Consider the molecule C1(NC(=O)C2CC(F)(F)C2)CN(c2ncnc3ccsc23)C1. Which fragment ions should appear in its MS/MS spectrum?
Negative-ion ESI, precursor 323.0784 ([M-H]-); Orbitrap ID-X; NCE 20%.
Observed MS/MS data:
high (above 30% of base peak) | 303.0714
mid (5-30%) | 150.0125, 283.0653, 323.0777
low (below 5%) | 94.0293, 120.0449, 140.0511
